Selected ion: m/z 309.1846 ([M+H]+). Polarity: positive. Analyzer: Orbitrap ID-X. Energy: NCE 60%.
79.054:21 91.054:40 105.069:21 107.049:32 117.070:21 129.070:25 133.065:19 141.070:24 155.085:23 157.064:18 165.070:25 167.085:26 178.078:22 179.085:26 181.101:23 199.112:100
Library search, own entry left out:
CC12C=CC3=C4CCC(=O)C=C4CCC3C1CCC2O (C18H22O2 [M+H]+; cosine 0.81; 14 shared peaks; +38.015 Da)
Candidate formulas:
C21H24O2 (-1.0 ppm), C13H28N2O4S (+1.1 ppm), C12H26FN4O2P (-1.4 ppm), C16H24F4O (+3.2 ppm), C15H30Cl2N2 (-4.2 ppm); 12 CHNOPSFCl formulas within 5 ppm
Formula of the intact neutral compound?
C21H24O2
Exercise: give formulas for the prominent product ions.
199.112 C14H15O+; 107.049 C7H7O+; 91.054 C7H7+
m/z 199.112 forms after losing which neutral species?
C7H10O
Chemical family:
Estrane steroids
Molecule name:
Gestrinone
Compound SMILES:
C#CC1(O)CCC2C3CCC4=CC(=O)CCC4=C3C=CC21CC
